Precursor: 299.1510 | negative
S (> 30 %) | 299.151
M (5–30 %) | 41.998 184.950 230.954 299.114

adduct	[M-H]-
formula	C16H20N4O2
fragments	41.998 CNO-
smiles	Cn1cc(-c2cncc(C(=O)NC3CCC(O)CC3)c2)cn1
instrument	Orbitrap ID-X
collision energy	NCE 20
